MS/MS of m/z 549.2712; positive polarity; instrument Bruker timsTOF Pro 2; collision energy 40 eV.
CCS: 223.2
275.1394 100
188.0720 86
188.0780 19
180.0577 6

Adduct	[2M+H]+
Neutral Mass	274.1317
Formula	C15H18N2O3
Fragments	275.1394 C15H19N2O3+; 188.0720 C11H10NO2+
Rdbe	8
Smiles	O=C(c1cccc(N2CCCC2=O)c1)N1CCOCC1
Name	1-[3-(morpholine-4-carbonyl)phenyl]pyrrolidin-2-one
